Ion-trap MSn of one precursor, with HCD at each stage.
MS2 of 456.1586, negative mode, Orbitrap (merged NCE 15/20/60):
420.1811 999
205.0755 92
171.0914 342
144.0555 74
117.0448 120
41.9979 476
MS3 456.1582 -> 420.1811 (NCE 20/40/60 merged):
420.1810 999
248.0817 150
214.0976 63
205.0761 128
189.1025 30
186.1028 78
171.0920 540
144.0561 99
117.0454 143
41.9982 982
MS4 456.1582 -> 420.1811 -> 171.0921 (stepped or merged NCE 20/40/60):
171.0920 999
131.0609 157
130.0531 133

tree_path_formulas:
C26H23ClN5O- -(ClH)-> C26H22N5O- -(C15H11N3O)-> C11H11N2-
{"adduct": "[M+Cl]-", "formula": "C26H23N5O", "smiles": "CC(C)C(NC(=O)c1cc(-c2cccnc2)nc2ccccc12)c1nc2ccccc2[nH]1"}
